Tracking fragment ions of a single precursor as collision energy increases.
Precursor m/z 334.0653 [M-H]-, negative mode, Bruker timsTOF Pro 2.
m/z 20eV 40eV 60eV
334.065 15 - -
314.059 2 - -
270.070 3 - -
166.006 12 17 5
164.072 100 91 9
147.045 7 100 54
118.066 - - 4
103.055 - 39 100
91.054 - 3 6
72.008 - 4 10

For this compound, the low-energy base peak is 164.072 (C9H10NO2-) and the high-energy base peak is 103.055 (C8H7-).
FORMULA: C17H15ClFNO3
SMILES: O=C(Cc1c(F)cccc1Cl)NC(Cc1ccccc1)C(=O)O
